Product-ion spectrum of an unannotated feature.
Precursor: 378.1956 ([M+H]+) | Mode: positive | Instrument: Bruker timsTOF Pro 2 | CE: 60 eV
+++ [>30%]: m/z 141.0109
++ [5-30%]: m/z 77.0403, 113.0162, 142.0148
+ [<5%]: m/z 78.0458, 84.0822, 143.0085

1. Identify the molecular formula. C20H28ClN3O2
2. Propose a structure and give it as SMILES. O=C1NCCN1C1CCN(Cc2cc(Cl)ccc2OC2CCCC2)CC1
3. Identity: 1-(1-{[5-chloro-2-(cyclopentyloxy)phenyl]methyl}piperidin-4-yl)imidazolidin-2-one
